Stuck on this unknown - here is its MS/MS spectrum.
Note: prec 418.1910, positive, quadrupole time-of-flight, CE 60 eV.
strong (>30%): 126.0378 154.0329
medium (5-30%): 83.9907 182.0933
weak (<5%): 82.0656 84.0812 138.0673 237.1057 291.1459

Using [M+H]+, the arithmetic 418.1910 - 1.0073 gives 417.1837 Da for M.
Formula: C20H27N5O3S, +0.6 ppm, RDBE 10 (one of 117 candidates at 10 ppm).
Consistent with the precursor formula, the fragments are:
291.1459 C14H19N4O3+, loss of C6H9NS
182.0933 C8H12N3O2+, loss of C12H16N2OS
154.0329 C7H8NOS+, loss of C13H20N4O2
126.0378 C6H8NS+, loss of C14H20N4O3
83.9907 C3H2NS+, loss of C17H26N4O3
Cleavage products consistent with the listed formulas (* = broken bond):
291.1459 *C(=O)N1CCCC(n2ncc(N3CCOCC3)cc2=O)C1
182.0933 *n1ncc(N2CCOCC2)cc1=O
154.0329 *C(=O)c1cnc(C(C)C)s1
126.0378 *c1cnc(C(C)C)s1
Record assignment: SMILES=CC(C)c1ncc(C(=O)N2CCCC(n3ncc(N4CCOCC4)cc3=O)C2)s1; formula=C20H27N5O3S
